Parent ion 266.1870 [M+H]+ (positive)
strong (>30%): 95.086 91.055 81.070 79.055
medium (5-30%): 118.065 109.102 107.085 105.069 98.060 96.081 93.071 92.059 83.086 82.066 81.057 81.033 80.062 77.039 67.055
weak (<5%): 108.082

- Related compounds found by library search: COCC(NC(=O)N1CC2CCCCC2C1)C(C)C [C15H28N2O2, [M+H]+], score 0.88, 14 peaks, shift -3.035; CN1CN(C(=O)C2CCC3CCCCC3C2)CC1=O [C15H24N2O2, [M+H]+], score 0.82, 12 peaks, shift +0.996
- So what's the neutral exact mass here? 265.1790
- Formulas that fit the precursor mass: C7H23N9S (0.0 ppm), C14H23N3O2 (+2.6 ppm), C12H28NO3P (-3.6 ppm), C9H24ClN7 (+5.9 ppm); 7 CHNOPSFCl formulas within 10 ppm
- From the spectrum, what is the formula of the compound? C14H23N3O2
- Output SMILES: O=C1CC(CNC(=O)N2CC3(CCCCC3)C2)CN1
- MS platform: Bruker timsTOF Pro 2
- Collision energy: 60 eV
- CCS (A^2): 162.7
